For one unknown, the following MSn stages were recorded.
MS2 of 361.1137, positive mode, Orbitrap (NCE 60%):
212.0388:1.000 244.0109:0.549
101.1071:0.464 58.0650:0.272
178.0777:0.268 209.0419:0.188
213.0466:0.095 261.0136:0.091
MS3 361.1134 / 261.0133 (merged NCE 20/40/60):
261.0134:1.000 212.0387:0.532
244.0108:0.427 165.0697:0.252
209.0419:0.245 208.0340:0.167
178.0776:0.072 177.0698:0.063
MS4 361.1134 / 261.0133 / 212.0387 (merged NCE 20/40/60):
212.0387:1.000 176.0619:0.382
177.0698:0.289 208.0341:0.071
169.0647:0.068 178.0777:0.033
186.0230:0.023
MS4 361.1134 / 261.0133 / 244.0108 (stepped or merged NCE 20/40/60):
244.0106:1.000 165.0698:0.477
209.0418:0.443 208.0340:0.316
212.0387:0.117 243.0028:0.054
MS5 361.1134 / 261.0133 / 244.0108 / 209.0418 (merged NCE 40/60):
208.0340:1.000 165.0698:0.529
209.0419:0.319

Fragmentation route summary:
C19H22ClN2OS+, minus C5H12N2 gives C14H10ClOS+, minus HOS gives C14H9Cl+
C19H22ClN2OS+, minus C5H12N2 gives C14H10ClOS+, minus HO gives C14H9ClS+, minus Cl gives C14H9S+
{"adduct": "[M+H]+", "formula": "C19H21ClN2OS", "smiles": "CN1CCN(C2Cc3ccccc3[S+]([O-])c3ccc(Cl)cc32)CC1"}
